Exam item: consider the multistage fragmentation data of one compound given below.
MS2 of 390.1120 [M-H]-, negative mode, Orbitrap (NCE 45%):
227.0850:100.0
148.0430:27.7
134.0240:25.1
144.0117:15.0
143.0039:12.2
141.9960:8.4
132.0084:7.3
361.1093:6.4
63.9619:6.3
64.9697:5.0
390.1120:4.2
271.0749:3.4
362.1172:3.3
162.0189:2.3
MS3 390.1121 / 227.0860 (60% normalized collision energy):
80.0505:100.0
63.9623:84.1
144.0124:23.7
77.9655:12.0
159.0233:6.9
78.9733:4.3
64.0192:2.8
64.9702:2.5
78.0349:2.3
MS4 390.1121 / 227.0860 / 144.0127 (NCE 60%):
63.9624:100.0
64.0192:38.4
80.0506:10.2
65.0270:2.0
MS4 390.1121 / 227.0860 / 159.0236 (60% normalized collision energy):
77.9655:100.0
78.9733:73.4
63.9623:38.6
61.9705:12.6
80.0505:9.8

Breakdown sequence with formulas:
C18H20N3O5S-, minus C8H5NO3 gives C10H15N2O2S-, minus C5H9N gives C5H6NO2S-
C18H20N3O5S-, minus C8H5NO3 gives C10H15N2O2S-, minus C5H8 gives C5H7N2O2S-
1. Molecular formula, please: C18H21N3O5S
2. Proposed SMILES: Cn1cc(S(=O)(=O)N2CCCCC2)cc1C(=O)Nc1ccc2c(c1)OCO2
